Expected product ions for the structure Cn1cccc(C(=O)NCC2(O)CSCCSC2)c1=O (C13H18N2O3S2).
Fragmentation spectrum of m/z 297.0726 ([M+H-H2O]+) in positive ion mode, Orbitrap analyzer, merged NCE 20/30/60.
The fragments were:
Small peaks [below 5%]: 79.021,84.002 [C4H4S+],96.044 [C5H6NO+],104.982 [C3H5S2+],111.026 [C6H7S+],165.066 [C8H9N2O2+],205.097 [C11H13N2O2+]. Mid-size peaks [5-30%]: 61.010 [C2H5S+],85.010 [C4H5S+],99.026 [C5H7S+],116.982 [C4H5S2+],136.039 [C7H6NO2+],297.073 [C13H17N2O2S2+]. Big peaks [above 30% of base peak]: 145.014 [C6H9S2+].
